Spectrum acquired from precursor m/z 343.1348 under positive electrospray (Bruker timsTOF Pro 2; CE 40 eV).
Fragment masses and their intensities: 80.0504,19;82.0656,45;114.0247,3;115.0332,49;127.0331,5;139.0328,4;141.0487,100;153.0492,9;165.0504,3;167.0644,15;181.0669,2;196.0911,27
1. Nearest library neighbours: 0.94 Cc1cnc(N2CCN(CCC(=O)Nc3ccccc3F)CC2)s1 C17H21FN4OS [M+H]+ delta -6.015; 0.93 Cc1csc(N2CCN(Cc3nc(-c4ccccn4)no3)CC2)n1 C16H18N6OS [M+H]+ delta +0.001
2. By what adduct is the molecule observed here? [M+H]+
3. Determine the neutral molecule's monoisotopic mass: 342.1263
4. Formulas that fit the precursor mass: C14H25Cl2FN2O2 (-0.5 ppm), C16H18N6OS (+3.6 ppm), C12H23FN2O6S (+4.2 ppm), C15H19F5O3 (+6.1 ppm); 72 CHNOPSFCl formulas within 10 ppm
5. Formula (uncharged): C16H18N6OS
6. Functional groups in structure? tertiary amine; pyridine; piperazine; thiazole
7. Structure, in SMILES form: Cc1csc(N2CCN(Cc3nc(-c4cccnc4)no3)CC2)n1
